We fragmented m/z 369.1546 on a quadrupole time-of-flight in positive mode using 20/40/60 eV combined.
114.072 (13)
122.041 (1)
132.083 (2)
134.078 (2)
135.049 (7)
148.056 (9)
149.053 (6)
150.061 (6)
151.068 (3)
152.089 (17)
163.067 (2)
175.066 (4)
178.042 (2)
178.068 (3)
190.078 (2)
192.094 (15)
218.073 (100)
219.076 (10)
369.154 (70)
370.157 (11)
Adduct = [M+H]+
Neutral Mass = 368.1460
Formula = C17H19F3N4O2
Smiles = Cc1cc(NC(=O)N2CCC(F)(F)C(CO)C2)nn1-c1cccc(F)c1
Name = 4,4-difluoro-N-[1-(3-fluorophenyl)-5-methyl-1H-pyrazol-3-yl]-3-(hydroxymethyl)piperidine-1-carboxamide
